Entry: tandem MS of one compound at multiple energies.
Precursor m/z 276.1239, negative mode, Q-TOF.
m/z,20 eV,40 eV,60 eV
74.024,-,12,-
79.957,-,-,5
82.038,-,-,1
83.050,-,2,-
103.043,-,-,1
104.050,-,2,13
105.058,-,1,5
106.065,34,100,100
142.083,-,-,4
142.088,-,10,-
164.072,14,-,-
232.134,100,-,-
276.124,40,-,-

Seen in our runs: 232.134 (C14H18NO2-) tops the low-energy scan, 106.065 (C7H8N-) tops the high-energy scan.
adduct	[M-H]-
formula	C15H19NO4
smiles	Cc1ccc(NC(=O)COC2CCCC2)cc1C(=O)O
